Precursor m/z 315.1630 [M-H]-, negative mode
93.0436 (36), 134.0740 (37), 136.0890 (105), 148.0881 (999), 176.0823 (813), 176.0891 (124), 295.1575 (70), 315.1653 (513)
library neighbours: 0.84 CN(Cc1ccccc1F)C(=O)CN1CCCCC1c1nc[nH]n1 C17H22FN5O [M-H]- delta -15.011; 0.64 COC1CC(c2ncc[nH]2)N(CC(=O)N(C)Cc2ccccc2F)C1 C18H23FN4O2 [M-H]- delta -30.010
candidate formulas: C17H21FN4O (+1.1 ppm), C9H25FN6O3S (+3.1 ppm), C17H24N4S (-6.0 ppm); 26 CHNOPSFCl formulas within 10 ppm
formula: C17H21FN4O
fragments: 295.1575 C17H19N4O-; 176.0823 C9H10N3O-; 148.0881 C8H10N3-
neutral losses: FH (hydrogen fluoride) to 295.1575
smiles: CN(Cc1ccccc1F)C(=O)CN1CCCC1c1ncc[nH]1
instrument: Bruker timsTOF Pro 2
collision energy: 20 eV
ccs: 172.4
